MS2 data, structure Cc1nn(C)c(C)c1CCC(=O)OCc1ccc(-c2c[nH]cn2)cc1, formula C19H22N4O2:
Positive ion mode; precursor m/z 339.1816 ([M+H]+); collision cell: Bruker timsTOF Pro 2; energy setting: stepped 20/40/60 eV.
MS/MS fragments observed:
strong (>30%): 123.0921 [C7H11N2+] 157.0765 [C10H9N2+] 183.1134 [C9H15N2O2+] 339.1824 [C19H23N4O2+]
medium (5-30%): 103.0548 [C8H7+] 130.0661
weak (<5%): 137.1081 [C8H13N2+]
